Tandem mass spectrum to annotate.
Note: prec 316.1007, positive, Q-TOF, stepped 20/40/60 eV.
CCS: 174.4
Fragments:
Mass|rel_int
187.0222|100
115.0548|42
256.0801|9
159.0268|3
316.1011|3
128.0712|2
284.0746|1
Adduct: [M+H]+
Formula: C17H17NO3S
Smiles: COC(=O)C1CCCN1C(=O)c1cc(-c2ccccc2)cs1
